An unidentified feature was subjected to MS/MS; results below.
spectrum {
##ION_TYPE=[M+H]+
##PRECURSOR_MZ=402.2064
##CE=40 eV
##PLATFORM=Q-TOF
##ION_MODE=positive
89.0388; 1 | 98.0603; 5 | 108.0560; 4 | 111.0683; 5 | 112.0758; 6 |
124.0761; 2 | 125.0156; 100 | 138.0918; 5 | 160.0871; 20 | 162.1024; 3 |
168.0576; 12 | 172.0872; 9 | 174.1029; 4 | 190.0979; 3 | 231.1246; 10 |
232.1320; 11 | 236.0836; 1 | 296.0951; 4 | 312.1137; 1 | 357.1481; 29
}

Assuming [M+H]+, subtracting the adduct gives 402.2064 - 1.0073 = 401.1991 Da for the neutral.
78 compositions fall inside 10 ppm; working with C21H28ClN5O (+2.2 ppm; RDBE 10).
Proposed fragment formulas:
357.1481 C19H22ClN4O+, loss of dimethylamine or ethylamine (C2H7N)
231.1246 C12H15N4O+, loss of C9H14ClN
172.0872 C10H10N3+, loss of C11H19ClN2O
168.0576 C9H11ClN+, loss of C12H18N4O
160.0871 C9H10N3+, loss of C12H19ClN2O
125.0156 C7H6Cl+, loss of C14H23N5O; chlorobenzyl
112.0758 C6H10NO+, loss of C15H19ClN4
For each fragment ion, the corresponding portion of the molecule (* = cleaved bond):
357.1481 *CCN(Cc1cccc(Cl)c1)C(=O)C1CCN(c2cnccn2)CC1
168.0576 *CCN(*)Cc1cccc(Cl)c1
160.0871 *C1CCN(c2cnccn2)CC1
125.0156 *Cc1cccc(Cl)c1
What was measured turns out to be CN(C)CCN(Cc1cccc(Cl)c1)C(=O)C1CCN(c2cnccn2)CC1, i.e. C21H28ClN5O.
